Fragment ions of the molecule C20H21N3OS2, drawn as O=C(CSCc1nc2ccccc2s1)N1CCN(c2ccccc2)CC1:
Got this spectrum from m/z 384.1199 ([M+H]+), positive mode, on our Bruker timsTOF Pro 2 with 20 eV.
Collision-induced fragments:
# +++ [>30%]
222.0047 [C10H8NOS2+] / 384.1207 [C20H22N3OS2+]
# ++ [5-30%]
150.0379 [C8H8NS+] / 163.1235 [C10H15N2+] / 194.0098 [C9H8NS2+] / 224.0013 / 235.0902 [C12H15N2OS+]
# + [<5%]
179.9941 [C8H6NS2+] / 205.1338 [C12H17N2O+]
